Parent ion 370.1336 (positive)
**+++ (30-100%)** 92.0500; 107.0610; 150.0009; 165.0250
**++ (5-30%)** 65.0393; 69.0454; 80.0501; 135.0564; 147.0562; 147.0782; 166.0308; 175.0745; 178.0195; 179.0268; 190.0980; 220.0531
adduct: [M+H]+
neutral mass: 369.1259
candidate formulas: C18H16F5N3 (-0.3 ppm), C18H19N5O2S (+1.0 ppm), C14H25ClFN3O3S (-7.0 ppm), C12H19ClF3N7O (-7.7 ppm), C15H20F5N3S (-9.4 ppm); 94 CHNOPSFCl formulas within 10 ppm
formula: C18H19N5O2S
fragments: 165.0250 C6H5N4S+; 107.0610 C6H7N2+; 92.0500 C6H6N+
rdbe: 12
smiles: S(CC(=O)NCc1cccnc1)c1nnc(C)n1-c1ccc(OC)cc1
name: 2-{[4-(4-methoxyphenyl)-5-methyl-4H-1,2,4-triazol-3-yl]sulfanyl}-N-[(pyridin-3-yl)methyl]acetamide
instrument: Bruker timsTOF Pro 2
collision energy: 60 eV
ccs: 185.9
